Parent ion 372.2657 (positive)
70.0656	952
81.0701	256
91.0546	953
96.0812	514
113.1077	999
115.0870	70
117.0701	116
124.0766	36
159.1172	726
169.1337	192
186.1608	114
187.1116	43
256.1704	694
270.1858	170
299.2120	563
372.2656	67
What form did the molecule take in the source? [M+H]+. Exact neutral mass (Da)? 371.2573. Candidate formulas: C22H33N3O2 (+3.1 ppm), C12H31F2N9O2 (+4.2 ppm), C19H37ClF3N (+4.7 ppm); 22 CHNOPSFCl formulas within 10 ppm. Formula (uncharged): C22H33N3O2. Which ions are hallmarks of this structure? 91.0546 = benzyl/tropylium. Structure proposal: CN(C)C(=O)CN1CCC(NC(=O)C2CCC(c3ccccc3)CC2)CC1. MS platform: Bruker timsTOF Pro 2. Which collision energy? 40 eV. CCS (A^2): 205.1.
